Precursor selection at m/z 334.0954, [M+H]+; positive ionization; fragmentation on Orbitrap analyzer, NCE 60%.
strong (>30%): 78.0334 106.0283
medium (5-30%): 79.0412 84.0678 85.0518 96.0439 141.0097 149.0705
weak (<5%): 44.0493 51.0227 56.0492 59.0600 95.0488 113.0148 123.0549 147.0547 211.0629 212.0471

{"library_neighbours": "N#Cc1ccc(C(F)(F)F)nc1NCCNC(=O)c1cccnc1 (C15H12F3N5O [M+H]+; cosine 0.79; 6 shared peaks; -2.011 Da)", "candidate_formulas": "C16H16ClN3O3 (+0.3 ppm), C12H14F3N5OS (+3.0 ppm), C13H17ClFN3O4 (-3.1 ppm), C11H16ClF4N3O2 (+4.2 ppm), C9H13ClFN9O2 (+4.9 ppm); 35 CHNOPSFCl formulas within 5 ppm", "formula": "C16H16ClN3O3", "groups": "amide, benzene ring, pyridine, aryl chloride", "smiles": "O=C(COc1ccccc1Cl)NCCNC(=O)c1cccnc1"}
